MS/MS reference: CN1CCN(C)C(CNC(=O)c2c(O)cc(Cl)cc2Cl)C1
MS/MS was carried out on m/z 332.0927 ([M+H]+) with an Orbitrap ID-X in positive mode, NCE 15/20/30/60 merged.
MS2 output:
Intense (>30%): 58.0648 70.0648 144.1490 332.0927
Moderate (5-30%): 82.0648 84.0804 127.1226 188.9504
